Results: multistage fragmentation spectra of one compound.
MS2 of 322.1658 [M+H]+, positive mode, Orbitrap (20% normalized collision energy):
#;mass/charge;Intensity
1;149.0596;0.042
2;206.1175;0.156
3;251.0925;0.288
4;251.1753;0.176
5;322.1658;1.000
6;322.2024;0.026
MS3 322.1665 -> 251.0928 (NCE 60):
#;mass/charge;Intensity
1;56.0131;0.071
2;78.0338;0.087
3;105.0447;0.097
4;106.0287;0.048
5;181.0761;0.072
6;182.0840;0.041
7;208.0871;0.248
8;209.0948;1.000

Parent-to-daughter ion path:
C18H20N5O+ -(C4H9N)-> C14H11N4O+
1. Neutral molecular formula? C18H19N5O
2. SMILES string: c1nc2ccccc2n1-c1ccc(CNC(=O)NC2CCC2)cn1
3. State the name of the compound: 1-{[6-(1H-1,3-benzodiazol-1-yl)pyridin-3-yl]methyl}-3-cyclobutylurea
